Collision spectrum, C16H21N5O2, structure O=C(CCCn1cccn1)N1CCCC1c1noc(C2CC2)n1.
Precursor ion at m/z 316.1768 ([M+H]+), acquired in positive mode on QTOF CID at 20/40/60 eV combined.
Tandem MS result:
{69.0335, 10.7} C4H5O+; {70.0652, 10.2} C4H8N+; {81.0450, 2.2} C4H5N2+; {109.0765, 9.1} C6H9N2+; {137.0716, 74.9} C7H9N2O+; {138.0918, 31.7} C8H12NO+; {174.1032, 2.3} C10H12N3+; {202.0982, 2.3} C11H12N3O+; {248.1400, 100.0} C13H18N3O2+; {316.1774, 15.4} C16H22N5O2+
CCS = 175.2
